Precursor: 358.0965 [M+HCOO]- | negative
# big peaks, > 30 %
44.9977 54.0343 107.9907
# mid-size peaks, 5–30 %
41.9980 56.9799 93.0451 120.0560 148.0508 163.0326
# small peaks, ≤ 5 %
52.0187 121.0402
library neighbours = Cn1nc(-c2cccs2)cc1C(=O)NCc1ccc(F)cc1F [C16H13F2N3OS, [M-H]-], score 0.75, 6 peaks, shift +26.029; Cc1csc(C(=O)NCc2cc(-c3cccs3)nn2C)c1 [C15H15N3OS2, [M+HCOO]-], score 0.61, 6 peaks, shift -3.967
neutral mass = 313.0997
formula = C15H15N5OS
precursor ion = C16H16N5O3S-
groups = amide; thiophene; pyrazole; pyrimidine
smiles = Cc1cc(CNC(=O)c2cc(-c3cccs3)nn2C)ncn1
instrument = Orbitrap ID-X
collision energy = 60% (normalized)
